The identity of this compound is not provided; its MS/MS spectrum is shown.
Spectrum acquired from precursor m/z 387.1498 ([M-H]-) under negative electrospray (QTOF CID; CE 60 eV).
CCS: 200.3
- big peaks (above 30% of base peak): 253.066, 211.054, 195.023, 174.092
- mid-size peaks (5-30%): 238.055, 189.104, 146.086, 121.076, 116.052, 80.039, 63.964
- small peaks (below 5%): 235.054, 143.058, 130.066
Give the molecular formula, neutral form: C19H24N4O3S
Resolved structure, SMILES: CC(=O)N1c2ccc(S(=O)(=O)NCC3CCn4ccnc4C3)cc2CC1C
